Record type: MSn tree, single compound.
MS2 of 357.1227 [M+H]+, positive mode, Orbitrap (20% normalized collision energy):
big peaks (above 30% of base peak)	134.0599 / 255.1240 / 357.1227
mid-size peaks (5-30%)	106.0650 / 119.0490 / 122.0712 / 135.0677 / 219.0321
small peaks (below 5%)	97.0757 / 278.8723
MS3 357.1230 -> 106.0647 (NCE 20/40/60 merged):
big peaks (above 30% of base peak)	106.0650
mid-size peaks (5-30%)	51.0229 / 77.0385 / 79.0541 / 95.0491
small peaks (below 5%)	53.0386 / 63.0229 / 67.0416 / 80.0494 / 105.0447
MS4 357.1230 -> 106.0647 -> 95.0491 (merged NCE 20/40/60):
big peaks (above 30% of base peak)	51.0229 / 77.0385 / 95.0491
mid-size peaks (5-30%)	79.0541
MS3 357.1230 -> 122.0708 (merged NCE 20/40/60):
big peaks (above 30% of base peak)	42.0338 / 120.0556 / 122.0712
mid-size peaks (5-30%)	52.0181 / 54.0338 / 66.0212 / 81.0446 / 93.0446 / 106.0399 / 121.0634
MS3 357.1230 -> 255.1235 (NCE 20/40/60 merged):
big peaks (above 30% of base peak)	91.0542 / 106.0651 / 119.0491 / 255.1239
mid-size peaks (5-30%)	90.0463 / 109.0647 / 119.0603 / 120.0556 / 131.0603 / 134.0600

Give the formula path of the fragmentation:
C17H18ClN6O+ -(C10H10ClN5O)-> C7H8N+
C17H18ClN6O+ -(C11H10ClN3O)-> C6H8N3+
C17H18ClN6O+ -(C3H3ClN2)-> C14H15N4O+
- What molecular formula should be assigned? C17H17ClN6O
- 2D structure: Cc1nn(C)cc1C=NNC(=O)c1ccc(Cn2cc(Cl)cn2)cc1
